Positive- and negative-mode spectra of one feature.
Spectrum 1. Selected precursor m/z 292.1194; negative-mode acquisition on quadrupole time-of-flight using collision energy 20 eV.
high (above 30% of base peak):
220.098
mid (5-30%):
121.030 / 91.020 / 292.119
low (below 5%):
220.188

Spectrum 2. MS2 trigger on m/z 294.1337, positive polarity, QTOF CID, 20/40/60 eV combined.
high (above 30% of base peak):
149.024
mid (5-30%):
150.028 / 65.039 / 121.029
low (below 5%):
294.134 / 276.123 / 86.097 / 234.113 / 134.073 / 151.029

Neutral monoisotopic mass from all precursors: 293.1267 from 292.1194 as [M-H]-; 293.1264 from 294.1337 as [M+H]+.
{"formula": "C15H19NO5", "fragments": "from the [M-H]- precursor, 220.098 C12H14NO3-, 121.030 C7H5O2-, 91.020 C6H3O-", "smiles": "CC(C)CN(CCC(=O)O)C(=O)c1cccc2c1OCO2"}
